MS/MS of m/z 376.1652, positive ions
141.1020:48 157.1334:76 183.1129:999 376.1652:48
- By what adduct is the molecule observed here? [M+H]+
- Exact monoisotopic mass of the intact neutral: 375.1570
- Formulas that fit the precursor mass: C18H25F3NO2P (+1.1 ppm), C17H21F4N3O2 (+2.5 ppm), C15H18FN9O2 (+3.1 ppm), C15H32ClFNO2PS (+4.1 ppm), C16H26ClN3O5 (+4.9 ppm); 42 CHNOPSFCl formulas within 5 ppm
- What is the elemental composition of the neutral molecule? C17H21F4N3O2
- Assign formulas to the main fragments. 183.1129 C9H15N2O2+, 157.1334 C8H17N2O+, 141.1020 C7H13N2O+
- Give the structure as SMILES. CC(=O)NCC1CCN(C(=O)NCc2ccc(F)cc2C(F)(F)F)CC1
- MS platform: Orbitrap ID-X
- Energy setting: NCE 20%
